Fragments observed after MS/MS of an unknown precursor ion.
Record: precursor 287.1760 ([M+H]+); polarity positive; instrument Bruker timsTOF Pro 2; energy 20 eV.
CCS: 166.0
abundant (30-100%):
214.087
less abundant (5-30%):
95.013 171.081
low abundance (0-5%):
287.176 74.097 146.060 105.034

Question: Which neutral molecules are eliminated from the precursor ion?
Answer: C4H11N (diethylamine) to 214.087
Question: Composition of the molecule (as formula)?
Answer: C17H22N2O2
Question: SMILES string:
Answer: CCN(CC)C(CNC(=O)c1ccco1)c1ccccc1
